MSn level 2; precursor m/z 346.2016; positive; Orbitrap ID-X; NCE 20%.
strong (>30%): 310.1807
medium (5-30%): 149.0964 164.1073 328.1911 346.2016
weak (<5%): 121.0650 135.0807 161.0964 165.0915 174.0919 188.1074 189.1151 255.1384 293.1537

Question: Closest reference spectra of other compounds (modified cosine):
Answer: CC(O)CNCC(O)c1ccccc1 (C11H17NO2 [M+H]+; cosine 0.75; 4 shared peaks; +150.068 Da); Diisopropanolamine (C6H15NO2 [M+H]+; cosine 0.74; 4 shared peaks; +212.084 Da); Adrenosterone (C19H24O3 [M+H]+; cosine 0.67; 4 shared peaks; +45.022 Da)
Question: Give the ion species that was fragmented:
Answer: [M+H]+
Question: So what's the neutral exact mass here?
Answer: 345.1940
Question: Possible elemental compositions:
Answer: C20H27NO4 (+0.9 ppm), C17H28FNO5 (-2.4 ppm), C21H23N5 (-3.0 ppm), C15H28ClN5O2 (+3.4 ppm), C10H28FN7O3S (-4.4 ppm); 16 CHNOPSFCl formulas within 5 ppm
Question: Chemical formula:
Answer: C20H27NO4
Question: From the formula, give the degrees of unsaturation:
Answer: 8
Question: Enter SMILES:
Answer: COc1ccc(C(O)C(C)NC(C)C(O)c2ccc(OC)cc2)cc1
Question: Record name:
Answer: 2-{[2-hydroxy-2-(4-methoxyphenyl)-1-methylethyl]amino}-1-(4-methoxyphenyl)-1-propanol
